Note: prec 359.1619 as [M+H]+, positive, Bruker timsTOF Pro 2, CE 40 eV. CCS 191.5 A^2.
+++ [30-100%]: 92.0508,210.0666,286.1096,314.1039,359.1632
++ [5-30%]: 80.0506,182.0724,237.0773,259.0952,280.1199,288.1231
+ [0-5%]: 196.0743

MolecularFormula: C20H18N6O. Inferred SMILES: CN(C)C(=O)c1cc(-c2cccnc2)nc2c1cnn2Cc1cccnc1. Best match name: N,N-dimethyl-6-(pyridin-3-yl)-1-[(pyridin-3-yl)methyl]-1H-pyrazolo[3,4-b]pyridine-4-carboxamide.
